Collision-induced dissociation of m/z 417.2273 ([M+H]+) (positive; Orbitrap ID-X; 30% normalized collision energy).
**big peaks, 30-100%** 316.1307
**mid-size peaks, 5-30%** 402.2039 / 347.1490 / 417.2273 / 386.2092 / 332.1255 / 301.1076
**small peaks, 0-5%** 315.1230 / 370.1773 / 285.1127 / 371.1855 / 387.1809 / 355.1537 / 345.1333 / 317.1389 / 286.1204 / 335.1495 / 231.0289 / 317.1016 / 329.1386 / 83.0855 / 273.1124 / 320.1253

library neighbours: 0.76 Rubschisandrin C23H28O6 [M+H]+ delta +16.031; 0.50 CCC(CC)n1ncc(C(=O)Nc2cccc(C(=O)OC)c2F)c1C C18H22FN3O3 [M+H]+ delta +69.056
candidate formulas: C24H32O6 (+0.3 ppm), C22H34F2O3S (+0.8 ppm), C22H32ClF3N2 (-1.4 ppm), C18H38Cl2N2O4 (-2.0 ppm), C17H29F5N4O2 (-2.5 ppm); 48 CHNOPSFCl formulas within 5 ppm
formula: C24H32O6
class: Hydrolyzable tannins
np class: Shikimates and Phenylpropanoids; Lignans; Dibenzocyclooctadienes lignans
smiles: COc1cc2c(c(OC)c1OC)-c1c(cc(OC)c(OC)c1OC)CC(C)C(C)C2
name: schisandrin A
main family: Schisandraceae
